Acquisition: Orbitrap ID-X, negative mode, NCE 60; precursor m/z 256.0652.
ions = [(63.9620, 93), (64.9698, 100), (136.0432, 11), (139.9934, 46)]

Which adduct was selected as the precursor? [M-H]-
What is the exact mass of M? 257.0722
Write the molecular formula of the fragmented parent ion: C11H14NO4S-
Peak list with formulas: 139.9934 C6H4O2S-, 64.9698 HO2S-, 63.9620 O2S-
m/z 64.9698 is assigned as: HO2S-
Proposed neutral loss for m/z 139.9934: C5H10NO2
Which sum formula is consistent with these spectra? C11H15NO4S
Unsaturation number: 5
State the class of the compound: Benzenoids > Benzene and substituted derivatives > Benzenesulfonamides
Functional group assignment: carboxylic acid, sulfonamide, benzene ring
Deduced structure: CCN(CC)S(=O)(=O)c1ccc(C(=O)O)cc1
Best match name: Etebenecid
